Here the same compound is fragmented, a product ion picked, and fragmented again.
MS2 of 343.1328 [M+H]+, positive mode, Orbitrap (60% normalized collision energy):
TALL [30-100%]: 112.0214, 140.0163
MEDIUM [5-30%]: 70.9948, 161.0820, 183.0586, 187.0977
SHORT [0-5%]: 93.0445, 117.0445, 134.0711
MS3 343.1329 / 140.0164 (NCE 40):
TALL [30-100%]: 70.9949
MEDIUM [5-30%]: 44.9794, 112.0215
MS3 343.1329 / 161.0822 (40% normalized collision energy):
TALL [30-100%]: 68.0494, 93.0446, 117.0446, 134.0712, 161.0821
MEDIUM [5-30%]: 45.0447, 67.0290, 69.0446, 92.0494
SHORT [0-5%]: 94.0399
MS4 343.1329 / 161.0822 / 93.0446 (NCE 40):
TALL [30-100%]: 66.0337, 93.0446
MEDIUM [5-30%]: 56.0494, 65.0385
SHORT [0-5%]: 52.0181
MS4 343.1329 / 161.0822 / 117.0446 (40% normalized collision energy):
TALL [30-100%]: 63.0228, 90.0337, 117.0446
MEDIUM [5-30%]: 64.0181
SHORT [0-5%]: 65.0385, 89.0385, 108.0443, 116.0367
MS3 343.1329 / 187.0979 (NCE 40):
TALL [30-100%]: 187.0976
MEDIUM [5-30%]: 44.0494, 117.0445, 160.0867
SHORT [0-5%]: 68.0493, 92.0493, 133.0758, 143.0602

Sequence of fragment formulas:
C16H19N6OS+, minus C10H13N5 gives C6H6NOS+
C16H19N6OS+, minus C8H10N2OS gives C8H9N4+, minus C3H4N2 gives C5H5N2+
C16H19N6OS+, minus C8H10N2OS gives C8H9N4+, minus CH4N2 gives C7H5N2+
C16H19N6OS+, minus C6H8N2OS gives C10H11N4+
Predicted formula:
C16H18N6OS
Structural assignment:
Cc1nc(C)c(C(=O)NCCNc2cc(-n3cccc3)ncn2)s1
